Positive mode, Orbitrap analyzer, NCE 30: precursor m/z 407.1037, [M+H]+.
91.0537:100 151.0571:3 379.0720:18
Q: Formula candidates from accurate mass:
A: C20H17F3N2O2S (+0.3 ppm), C17H25Cl2N2O3P (-3.8 ppm), C12H22ClF2N4O5P (-5.0 ppm); 112 CHNOPSFCl formulas within 5 ppm
Q: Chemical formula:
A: C20H17F3N2O2S
Q: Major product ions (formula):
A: 379.0720 C18H14F3N2O2S+, 91.0537 C7H7+
Q: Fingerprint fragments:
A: 91.0537 = benzyl/tropylium
Q: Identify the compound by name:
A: BETP
Q: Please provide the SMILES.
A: CC[S+]([O-])c1nc(-c2cccc(OCc3ccccc3)c2)cc(C(F)(F)F)n1
